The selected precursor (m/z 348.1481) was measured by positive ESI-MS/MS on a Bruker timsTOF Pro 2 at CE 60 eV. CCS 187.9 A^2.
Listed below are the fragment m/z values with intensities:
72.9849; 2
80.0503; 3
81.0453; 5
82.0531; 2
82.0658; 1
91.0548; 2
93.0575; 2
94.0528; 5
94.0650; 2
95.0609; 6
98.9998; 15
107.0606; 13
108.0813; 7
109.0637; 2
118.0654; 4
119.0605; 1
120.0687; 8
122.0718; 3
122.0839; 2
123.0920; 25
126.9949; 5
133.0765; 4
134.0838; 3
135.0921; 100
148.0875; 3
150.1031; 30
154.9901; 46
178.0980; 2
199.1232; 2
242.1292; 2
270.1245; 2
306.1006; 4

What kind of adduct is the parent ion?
[M+H]+
Formula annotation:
C18H22ClN3O2
SMILES:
c1cc(OC(C)C)c(Cl)c(C(=O)NCc2cnc3n2CCCC3)c1
